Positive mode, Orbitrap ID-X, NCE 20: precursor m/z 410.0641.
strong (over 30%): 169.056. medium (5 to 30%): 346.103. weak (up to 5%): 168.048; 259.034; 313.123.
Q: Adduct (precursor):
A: [M+H]+
Q: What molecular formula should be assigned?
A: C17H16FN3O4S2
Q: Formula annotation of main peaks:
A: 169.056 C8H11NOS+
Q: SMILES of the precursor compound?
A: O=c1[nH]ccc2cc(F)c(NS(=O)(=O)c3ccc(N4CCC(O)C4)s3)cc12
